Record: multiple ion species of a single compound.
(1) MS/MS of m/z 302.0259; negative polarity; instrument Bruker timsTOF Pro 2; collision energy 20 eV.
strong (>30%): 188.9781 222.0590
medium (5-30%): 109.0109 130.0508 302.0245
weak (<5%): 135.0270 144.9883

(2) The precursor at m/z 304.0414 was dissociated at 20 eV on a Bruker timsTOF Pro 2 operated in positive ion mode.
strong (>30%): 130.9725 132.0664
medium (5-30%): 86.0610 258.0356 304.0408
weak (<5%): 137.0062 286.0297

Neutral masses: 303.0332 from 302.0259 as [M-H]-; 303.0341 from 304.0414 as [M+H]+.
Elemental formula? C12H14ClNO4S. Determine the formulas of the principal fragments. from the [M-H]- precursor, 222.0590 C11H12NO2S-; 130.0508 C5H8NO3-; 109.0109 C6H5S-. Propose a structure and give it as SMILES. Clc1ccc(CCC(=O)N2CCOCC2C(=O)O)s1. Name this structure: 4-[3-(5-chlorothiophen-2-yl)propanoyl]morpholine-3-carboxylic acid.
